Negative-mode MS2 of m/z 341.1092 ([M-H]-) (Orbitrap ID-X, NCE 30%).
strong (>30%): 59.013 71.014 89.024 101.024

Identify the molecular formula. C12H22O11. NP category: Carbohydrates; Saccharides. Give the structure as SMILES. OCC1OC(OC2OC(CO)C(O)C(O)C2O)C(O)C(O)C1O. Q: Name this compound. trehalose.
